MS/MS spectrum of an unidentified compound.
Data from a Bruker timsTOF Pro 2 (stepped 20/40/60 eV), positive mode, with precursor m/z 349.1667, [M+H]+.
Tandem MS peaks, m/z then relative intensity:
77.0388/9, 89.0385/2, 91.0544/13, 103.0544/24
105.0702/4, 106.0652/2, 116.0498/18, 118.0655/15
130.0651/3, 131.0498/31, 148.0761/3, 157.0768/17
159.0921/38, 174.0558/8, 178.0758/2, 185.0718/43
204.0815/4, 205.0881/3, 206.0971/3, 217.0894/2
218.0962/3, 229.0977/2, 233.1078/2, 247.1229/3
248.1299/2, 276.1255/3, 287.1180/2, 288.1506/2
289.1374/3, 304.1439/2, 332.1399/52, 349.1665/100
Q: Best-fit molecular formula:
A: C20H20N4O2
Q: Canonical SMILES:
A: Cc1ncc(C(=O)NCCc2cccc(C(N)=O)c2)n1-c1ccccc1
